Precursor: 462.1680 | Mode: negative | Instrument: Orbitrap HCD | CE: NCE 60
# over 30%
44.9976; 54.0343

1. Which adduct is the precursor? [M+HCOO]-
2. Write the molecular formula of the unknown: C24H23N3O4
3. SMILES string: COc1ccc(OC)c(-c2cc(C(=O)NCc3ccc(-c4ccoc4)cc3)n(C)n2)c1
